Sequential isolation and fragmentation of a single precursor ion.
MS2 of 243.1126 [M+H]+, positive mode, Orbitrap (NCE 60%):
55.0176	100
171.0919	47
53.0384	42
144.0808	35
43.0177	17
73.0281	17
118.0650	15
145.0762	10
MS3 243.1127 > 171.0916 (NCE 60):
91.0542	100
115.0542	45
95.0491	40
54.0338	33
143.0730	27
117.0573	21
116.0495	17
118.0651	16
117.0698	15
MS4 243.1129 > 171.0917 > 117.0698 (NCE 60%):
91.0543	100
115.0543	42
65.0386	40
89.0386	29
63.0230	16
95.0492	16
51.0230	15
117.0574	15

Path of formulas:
C14H15N2O2+ -(C3H4O2)-> C11H11N2+ -(C2H2N2)-> C9H9+
What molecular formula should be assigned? C14H14N2O2. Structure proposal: O=C(O)C1CCC1n1cc(-c2ccccc2)cn1. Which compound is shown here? 2-(4-phenyl-1H-pyrazol-1-yl)cyclobutane-1-carboxylic acid.
